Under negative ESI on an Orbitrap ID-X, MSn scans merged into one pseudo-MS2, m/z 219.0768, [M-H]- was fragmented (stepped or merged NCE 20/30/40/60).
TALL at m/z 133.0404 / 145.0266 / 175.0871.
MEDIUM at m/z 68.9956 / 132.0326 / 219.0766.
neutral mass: 220.0848
formula: C11H12N2O3
fragments: 175.0871 C10H11N2O-, 133.0404 C7H5N2O-, 132.0326 C7H4N2O-
smiles: CC(C)n1c(=O)[nH]c2ccc(C(=O)O)cc21
